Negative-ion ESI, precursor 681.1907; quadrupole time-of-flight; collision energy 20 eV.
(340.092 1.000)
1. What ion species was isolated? [2M-H]-
2. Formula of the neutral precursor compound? C15H14F3N3O3
3. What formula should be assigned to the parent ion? C30H27F6N6O6-
